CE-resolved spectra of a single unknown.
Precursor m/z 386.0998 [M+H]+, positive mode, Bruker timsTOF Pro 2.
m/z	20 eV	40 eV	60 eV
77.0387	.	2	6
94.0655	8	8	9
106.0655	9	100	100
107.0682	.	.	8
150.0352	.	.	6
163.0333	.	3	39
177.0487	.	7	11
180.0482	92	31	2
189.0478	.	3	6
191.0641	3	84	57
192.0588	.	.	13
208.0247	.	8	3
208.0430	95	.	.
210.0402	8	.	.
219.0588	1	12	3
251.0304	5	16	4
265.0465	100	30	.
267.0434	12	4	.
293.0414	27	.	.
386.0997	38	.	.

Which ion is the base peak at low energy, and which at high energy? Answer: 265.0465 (C12H13N2OS2+) and 106.0655 (C7H8N+), respectively.
Fragment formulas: 293.0414 C13H13N2O2S2+; 265.0465 C12H13N2OS2+; 251.0304 C11H11N2OS2+; 219.0588 C11H11N2OS+; 191.0641 C10H11N2S+; 180.0482 C9H10NOS+; 177.0487 C9H9N2S+; 163.0333 C8H7N2S+. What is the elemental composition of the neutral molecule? C19H19N3O2S2. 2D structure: O=C(CSCc1nc2sc3c(c2c(=O)[nH]1)CCCC3)Nc1ccccc1.
